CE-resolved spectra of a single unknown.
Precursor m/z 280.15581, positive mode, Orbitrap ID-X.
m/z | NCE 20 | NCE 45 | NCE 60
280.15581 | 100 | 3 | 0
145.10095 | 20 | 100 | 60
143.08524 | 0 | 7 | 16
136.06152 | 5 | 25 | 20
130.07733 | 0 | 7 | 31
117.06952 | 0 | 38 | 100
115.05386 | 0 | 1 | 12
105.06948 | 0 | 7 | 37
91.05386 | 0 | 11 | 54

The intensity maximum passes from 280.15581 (C16H18N5+) at low energy to 117.06952 (C9H9+) at high energy.
Precursor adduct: [M+H]+. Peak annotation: 145.10095 C11H13+; 143.08524 C11H11+; 136.06152 C5H6N5+; 130.07733 C10H10+; 117.06952 C9H9+; 115.05386 C9H7+; 105.06948 C8H9+; 91.05386 C7H7+. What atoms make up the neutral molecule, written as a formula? C16H17N5. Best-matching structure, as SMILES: c1ccc2c(c1)CCCC2CNc1ncnc2[nH]ncc12.
